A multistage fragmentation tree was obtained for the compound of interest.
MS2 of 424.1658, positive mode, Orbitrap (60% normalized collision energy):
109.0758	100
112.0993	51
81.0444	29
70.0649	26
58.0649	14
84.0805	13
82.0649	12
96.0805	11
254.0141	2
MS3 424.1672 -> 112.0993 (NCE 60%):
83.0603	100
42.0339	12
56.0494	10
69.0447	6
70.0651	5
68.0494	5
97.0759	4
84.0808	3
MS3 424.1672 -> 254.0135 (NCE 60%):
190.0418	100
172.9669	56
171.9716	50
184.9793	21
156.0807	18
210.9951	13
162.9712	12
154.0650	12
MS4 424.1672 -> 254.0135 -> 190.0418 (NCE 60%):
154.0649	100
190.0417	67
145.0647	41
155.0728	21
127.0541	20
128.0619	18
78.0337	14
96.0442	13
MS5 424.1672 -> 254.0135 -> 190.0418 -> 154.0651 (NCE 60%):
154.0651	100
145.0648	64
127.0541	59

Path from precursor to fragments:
C20H28Cl2N5O+ -(C14H16Cl2N3O)-> C6H12N2+
C20H28Cl2N5O+ -(C8H18N4)-> C12H10Cl2NO+
ADDUCT: [M+H]+
FORMULA: C20H27Cl2N5O
SMILES: CCn1ccnc1CN1CCCN(C(C)C(=O)Nc2cccc(Cl)c2Cl)CC1
NAME: N-(2,3-dichlorophenyl)-2-{4-[(1-ethyl-1H-imidazol-2-yl)methyl]-1,4-diazepan-1-yl}propanamide
